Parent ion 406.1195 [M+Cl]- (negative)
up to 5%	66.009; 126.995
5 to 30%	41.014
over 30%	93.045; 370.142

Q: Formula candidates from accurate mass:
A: C16H22FN3O6 (+2.2 ppm), C20H25N3S2 (+3.0 ppm), C19H22ClN5O (-3.2 ppm); 40 CHNOPSFCl formulas within 5 ppm
Q: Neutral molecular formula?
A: C19H22ClN5O
Q: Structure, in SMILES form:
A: N#CNC(=NCCCCCCOc1ccc(Cl)cc1)Nc1ccncc1
Q: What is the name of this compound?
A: 1-[6-(4-chlorophenoxy)hexyl]-2-cyano-3-pyridin-4-ylguanidine
Q: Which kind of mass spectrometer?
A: Orbitrap ID-X
Q: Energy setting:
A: merged NCE 15/20/60
